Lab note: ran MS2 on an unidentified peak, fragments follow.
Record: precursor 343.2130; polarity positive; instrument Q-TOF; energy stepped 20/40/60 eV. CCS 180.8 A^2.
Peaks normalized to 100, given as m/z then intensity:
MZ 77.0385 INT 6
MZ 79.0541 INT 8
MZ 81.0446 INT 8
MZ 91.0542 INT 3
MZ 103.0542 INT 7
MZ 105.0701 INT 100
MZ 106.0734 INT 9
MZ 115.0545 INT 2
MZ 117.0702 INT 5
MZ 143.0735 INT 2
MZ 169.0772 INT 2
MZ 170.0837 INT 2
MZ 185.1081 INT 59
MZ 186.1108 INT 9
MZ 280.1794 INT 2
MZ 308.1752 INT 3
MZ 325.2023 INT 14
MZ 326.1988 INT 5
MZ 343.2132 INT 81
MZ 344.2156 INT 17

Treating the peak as [M+H]+ leaves a neutral of 343.2130 - 1.0073 = 342.2057 Da.
Formula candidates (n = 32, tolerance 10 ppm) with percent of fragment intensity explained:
C19H26N4O2 +0.4 ppm, 90%
C16H27FN4O3 -2.9 ppm, 66%
C12H23FN10O +4.9 ppm, 67%
C15H22N10 +8.3 ppm, 77%
Discriminating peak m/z 325.2023: C19H26N4O2 explains as C19H25N4O+; C15H22N10 has no candidate.
On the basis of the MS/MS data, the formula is C19H26N4O2 (+0.4 ppm; 9 rings and double bonds).
Sub-formulas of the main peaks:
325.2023 C19H25N4O+, loss of water (H2O)
185.1081 C12H13N2+, loss of C7H14N2O2
105.0701 C8H9+, loss of C11H18N4O2
81.0446 C4H5N2+, loss of C15H22N2O2
79.0541 C6H7+, loss of C13H20N4O2
Formula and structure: C19H26N4O2; NC(=O)CC1(O)CCCN(Cc2ccn(CCc3ccccc3)n2)C1
